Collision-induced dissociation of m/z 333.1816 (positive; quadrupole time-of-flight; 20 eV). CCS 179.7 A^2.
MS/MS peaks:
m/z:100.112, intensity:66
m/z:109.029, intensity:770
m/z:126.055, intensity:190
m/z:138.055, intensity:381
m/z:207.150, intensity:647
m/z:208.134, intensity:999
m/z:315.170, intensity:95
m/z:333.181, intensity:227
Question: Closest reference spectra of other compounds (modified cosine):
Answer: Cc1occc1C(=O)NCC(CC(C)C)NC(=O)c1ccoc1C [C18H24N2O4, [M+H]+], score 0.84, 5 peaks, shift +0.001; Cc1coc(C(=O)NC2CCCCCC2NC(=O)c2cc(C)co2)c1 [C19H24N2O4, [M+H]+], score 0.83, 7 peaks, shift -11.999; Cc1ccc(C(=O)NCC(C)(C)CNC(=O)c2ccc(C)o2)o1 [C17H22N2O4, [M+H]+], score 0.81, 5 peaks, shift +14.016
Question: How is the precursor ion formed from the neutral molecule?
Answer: [M+H]+
Question: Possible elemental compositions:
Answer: C9H26FN6O4P (+1.8 ppm), C18H24N2O4 (+2.2 ppm), C23H24O2 (-10.0 ppm); 35 CHNOPSFCl formulas within 10 ppm
Question: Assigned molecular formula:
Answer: C18H24N2O4
Question: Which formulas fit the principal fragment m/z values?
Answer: 315.170 C18H23N2O3+; 208.134 C12H18NO2+; 207.150 C12H19N2O+; 138.055 C7H8NO2+; 126.055 C6H8NO2+; 109.029 C6H5O2+; 100.112 C6H14N+
Question: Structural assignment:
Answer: Cc1occc1C(=O)NCC(C)(NC(=O)c1ccoc1C)C(C)C
